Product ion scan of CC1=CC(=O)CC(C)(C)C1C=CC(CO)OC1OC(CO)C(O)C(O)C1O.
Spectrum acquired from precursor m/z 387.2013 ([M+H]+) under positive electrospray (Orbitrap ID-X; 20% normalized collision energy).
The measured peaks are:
43.018 <6> [C2H3O+]
59.049 <11> [C3H7O+]
101.059 <11> [C5H9O2+]
107.085 <41> [C8H11+]
123.080 <7> [C8H11O+]
135.117 <9> [C10H15+]
137.096 <100> [C9H13O+]
147.117 <10> [C11H15+]
153.092 <6> [C9H13O2+]
161.133 <7> [C12H17+]
189.127 <18> [C13H17O+]
207.138 <21> [C13H19O2+]
225.149 <7> [C13H21O3+]
